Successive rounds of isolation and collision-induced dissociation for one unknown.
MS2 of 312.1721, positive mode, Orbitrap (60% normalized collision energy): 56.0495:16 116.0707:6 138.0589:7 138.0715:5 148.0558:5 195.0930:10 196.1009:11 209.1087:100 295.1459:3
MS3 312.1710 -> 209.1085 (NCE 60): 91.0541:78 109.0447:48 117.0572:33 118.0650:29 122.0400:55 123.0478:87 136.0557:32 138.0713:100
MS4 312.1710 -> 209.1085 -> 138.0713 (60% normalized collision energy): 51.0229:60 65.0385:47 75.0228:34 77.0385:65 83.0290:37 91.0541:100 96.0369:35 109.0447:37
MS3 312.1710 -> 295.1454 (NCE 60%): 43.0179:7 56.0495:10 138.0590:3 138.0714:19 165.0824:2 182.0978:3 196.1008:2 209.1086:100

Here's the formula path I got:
C15H23FN3O3+ -(C4H9NO2)-> C11H14FN2O+ -(C3H5NO)-> C8H9FN+
C15H23FN3O3+ -(H3N)-> C15H20FN2O3+
adduct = [M+H]+
formula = C15H22FN3O3
smiles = CC(=O)N(CC(O)CN)c1ccc(N2CCOCC2)c(F)c1
name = BL6BV7F8EG
